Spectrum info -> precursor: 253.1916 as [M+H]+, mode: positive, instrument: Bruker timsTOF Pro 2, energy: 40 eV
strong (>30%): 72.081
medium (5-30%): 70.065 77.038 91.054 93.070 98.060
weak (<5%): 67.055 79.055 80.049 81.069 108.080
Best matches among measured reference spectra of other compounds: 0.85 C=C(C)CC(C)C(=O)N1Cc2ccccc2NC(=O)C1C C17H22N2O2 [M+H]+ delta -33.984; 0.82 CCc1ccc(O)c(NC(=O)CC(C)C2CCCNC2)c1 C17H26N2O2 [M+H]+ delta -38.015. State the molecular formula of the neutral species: C14H24N2O2. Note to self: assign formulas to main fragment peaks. 91.054 C7H7+, 77.038 C6H5+, 72.081 C4H10N+. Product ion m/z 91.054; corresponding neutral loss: C7H18N2O2. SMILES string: CCOC1CC(NC(=O)N(C)C2CC2)C12CCC2.
